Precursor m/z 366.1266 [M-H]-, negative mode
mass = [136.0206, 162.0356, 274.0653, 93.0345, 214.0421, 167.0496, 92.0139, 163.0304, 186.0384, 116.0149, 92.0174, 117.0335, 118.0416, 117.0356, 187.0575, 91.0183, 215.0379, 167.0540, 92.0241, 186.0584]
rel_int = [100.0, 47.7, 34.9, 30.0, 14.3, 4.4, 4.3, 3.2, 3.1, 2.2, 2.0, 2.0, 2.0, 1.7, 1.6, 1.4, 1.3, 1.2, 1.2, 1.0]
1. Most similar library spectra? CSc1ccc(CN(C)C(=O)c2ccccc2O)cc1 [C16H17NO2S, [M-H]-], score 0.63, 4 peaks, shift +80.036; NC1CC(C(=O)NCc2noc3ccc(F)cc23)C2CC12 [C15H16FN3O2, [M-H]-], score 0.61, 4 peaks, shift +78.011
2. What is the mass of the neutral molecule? 367.1332
3. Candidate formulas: C20H18FN3O3 (+1.8 ppm), C14H19FN7O2P (+4.6 ppm), C15H24F3N3S2 (-6.8 ppm), C11H25F3N3O3PS (+8.8 ppm); 91 CHNOPSFCl formulas within 10 ppm
4. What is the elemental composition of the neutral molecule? C20H18FN3O3
5. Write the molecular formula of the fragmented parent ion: C20H17FN3O3-
6. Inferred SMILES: COC(=O)c1ccc(NC(C)c2ccc(Oc3ccccc3)c(F)c2)nn1
7. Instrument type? Bruker timsTOF Pro 2
8. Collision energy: 60 eV
9. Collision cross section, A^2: 196.7
